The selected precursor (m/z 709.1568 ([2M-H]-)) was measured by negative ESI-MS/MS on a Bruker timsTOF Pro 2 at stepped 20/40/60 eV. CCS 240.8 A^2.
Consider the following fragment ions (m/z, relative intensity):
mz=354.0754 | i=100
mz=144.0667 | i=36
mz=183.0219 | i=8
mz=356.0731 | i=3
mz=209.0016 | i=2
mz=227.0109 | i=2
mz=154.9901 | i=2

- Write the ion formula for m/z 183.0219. C9H8ClO2-
- Formula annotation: C16H18ClNO6
- Structural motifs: carboxylic acid; amide; benzene ring; morpholine; aryl chloride
- Report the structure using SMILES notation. C1COC(CC(=O)O)CN1C(=O)Cc1cc(Cl)c2c(c1)OCCO2
